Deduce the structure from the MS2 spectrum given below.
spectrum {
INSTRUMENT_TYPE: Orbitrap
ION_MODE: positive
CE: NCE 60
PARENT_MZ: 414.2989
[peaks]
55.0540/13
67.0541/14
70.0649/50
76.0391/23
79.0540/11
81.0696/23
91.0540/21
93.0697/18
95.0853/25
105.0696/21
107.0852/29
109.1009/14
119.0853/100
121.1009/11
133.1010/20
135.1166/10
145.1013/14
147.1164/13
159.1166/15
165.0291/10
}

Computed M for [M+H-2H2O]+: 414.2989 + 35.0139 = 449.3128
Exam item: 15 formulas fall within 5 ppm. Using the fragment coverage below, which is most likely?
C19H40FN7O4 +0.4 ppm, 98%
C20H44N5O4P -0.8 ppm, 98%
C24H42F3NO3 +2.4 ppm, 93%
C22H39N7O3 +2.9 ppm, 93%
C26H43NO5 -3.1 ppm, 98%
Result: C26H43NO5 (-3.1 ppm, RDBE 6). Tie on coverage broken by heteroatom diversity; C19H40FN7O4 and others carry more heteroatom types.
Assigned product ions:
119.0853 C9H11+, loss of C17H29NO3
107.0852 C8H11+, loss of C18H29NO3
105.0696 C8H9+, loss of C18H31NO3
95.0853 C7H11+, loss of C19H29NO3
81.0696 C6H9+, loss of C20H31NO3
76.0391 C2H6NO2+, loss of C24H34O
70.0649 C4H8N+, loss of C22H32O3
Possible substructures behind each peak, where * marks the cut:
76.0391 *NCC(=O)O
Final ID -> CC(CCC(=O)NCC(=O)O)C1CCC2C3C(O)CC4CC(O)CCC4(C)C3CCC12C | C26H43NO5
Which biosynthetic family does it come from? Terpenoids; Steroids
Which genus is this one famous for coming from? Homo
